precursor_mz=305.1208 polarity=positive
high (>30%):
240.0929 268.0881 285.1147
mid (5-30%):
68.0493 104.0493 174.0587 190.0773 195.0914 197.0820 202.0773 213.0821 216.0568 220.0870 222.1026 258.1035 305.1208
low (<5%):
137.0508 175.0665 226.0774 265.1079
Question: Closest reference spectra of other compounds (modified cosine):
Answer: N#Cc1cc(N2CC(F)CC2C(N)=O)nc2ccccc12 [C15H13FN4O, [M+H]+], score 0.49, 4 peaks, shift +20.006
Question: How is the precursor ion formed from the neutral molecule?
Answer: [M+H]+
Question: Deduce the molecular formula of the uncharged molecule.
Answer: C15H14F2N4O
Question: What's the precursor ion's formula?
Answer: C15H15F2N4O+
Question: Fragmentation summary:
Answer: 285.1147 C15H14FN4O+; 268.0881 C15H11FN3O+; 240.0929 C14H11FN3+
Question: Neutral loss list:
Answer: FH (hydrogen fluoride) to 285.1147
Question: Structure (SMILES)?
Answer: NC(=O)C1(F)CCN(c2ncnc(-c3ccccc3)c2F)C1
Question: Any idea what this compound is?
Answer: 3-fluoro-1-(5-fluoro-6-phenylpyrimidin-4-yl)pyrrolidine-3-carboxamide
Question: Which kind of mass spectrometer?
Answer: Orbitrap ID-X
Question: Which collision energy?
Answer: NCE 60%
